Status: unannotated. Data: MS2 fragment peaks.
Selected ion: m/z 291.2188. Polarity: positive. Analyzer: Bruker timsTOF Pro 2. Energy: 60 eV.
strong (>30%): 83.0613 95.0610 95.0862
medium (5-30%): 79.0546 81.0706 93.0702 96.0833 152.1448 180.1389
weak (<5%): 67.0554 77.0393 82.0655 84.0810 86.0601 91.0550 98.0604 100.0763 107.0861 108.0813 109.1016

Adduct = [M+H]+
Formula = C16H26N4O
Smiles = Cn1cc(CNC(=O)N2CCCC3(CCCCC3)C2)cn1
Name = N-[(1-methyl-1H-pyrazol-4-yl)methyl]-2-azaspiro[5.5]undecane-2-carboxamide
